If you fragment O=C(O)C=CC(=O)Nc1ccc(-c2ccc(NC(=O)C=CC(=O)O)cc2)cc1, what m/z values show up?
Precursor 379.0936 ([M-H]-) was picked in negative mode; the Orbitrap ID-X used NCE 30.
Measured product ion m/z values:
m/e	RelativeIntensity
291.1127	100
237.1027	24
249.1027	4
236.0950	3
41.9983	3
263.0815	2
